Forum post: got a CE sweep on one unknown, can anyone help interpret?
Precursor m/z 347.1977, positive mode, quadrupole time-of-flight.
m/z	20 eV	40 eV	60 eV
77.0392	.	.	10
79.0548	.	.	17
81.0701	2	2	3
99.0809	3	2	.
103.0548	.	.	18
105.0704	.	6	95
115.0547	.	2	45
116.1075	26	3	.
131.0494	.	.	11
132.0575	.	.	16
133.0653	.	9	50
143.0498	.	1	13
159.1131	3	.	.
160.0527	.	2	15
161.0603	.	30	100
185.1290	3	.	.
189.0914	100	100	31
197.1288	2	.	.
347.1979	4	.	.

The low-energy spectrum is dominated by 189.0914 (C12H13O2+), the high-energy spectrum by 161.0603 (C10H9O2+).
- Ion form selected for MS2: [M+H]+
- What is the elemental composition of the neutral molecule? C19H26N2O4
- Deduced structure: CCOc1cccc2cc(C(C)NC(=O)NC3CCOC(C)C3)oc12
